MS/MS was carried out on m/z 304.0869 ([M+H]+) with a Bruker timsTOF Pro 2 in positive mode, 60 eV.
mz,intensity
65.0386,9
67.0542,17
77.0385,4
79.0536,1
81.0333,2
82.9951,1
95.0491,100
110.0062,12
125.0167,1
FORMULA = C13H13N5O2S
SMILES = CC(NC(=O)Cn1nnc(-c2cccs2)n1)c1ccco1
